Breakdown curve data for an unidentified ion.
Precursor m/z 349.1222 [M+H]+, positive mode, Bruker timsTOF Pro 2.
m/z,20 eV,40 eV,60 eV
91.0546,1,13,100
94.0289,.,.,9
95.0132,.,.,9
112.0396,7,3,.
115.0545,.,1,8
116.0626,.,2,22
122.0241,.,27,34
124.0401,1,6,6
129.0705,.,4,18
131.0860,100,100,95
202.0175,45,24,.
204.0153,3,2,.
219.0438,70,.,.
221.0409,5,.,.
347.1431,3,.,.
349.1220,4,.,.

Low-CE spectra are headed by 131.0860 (C10H11+); high-CE spectra are headed by 91.0546 (C7H7+).
Q: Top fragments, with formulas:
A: 202.0175 C7H8NO4S+, 131.0860 C10H11+, 129.0705 C10H9+, 122.0241 C6H4NO2+, 116.0626 C9H8+, 91.0546 C7H7+
Q: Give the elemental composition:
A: C17H20N2O4S
Q: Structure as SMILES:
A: CS(=O)(=O)NCc1ccc(C(=O)NC2CCCc3ccccc32)o1
Q: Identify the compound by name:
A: 5-(methanesulfonamidomethyl)-N-(1,2,3,4-tetrahydronaphthalen-1-yl)furan-2-carboxamide
